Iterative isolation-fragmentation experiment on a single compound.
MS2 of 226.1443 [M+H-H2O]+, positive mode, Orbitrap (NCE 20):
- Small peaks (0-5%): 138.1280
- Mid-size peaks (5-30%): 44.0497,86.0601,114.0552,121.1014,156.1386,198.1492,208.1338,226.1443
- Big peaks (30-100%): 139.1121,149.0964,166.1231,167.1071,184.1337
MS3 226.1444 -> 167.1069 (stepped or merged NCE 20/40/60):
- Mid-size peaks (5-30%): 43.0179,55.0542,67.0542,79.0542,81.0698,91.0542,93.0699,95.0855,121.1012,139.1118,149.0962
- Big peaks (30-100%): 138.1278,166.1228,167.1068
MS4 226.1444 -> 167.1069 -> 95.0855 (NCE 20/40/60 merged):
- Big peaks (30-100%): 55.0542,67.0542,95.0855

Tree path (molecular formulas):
C12H20NO3+ -(C2H5NO)-> C10H15O2+ -(C3H4O2)-> C7H11+
FORMULA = C12H21NO4
CLASS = Lipids and lipid-like molecules > Fatty Acyls > Fatty acids and conjugates
SMILES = CC(=O)NC(C)C(=O)CCCCC(C)C(=O)O
